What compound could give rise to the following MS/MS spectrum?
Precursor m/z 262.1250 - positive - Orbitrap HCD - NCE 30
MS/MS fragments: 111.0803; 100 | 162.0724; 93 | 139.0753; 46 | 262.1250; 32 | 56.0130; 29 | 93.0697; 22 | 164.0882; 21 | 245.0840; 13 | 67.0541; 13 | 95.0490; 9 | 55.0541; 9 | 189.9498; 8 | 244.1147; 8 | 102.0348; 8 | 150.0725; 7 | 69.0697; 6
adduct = [M+H]+
fragments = 162.0724 C7H10F2NO+; 139.0753 C8H11O2+; 111.0803 C7H11O+
formula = C12H17F2NO3
rdbe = 4
smiles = CC1(C)OCC2CC21C(=O)N1CC(OC(F)F)C1
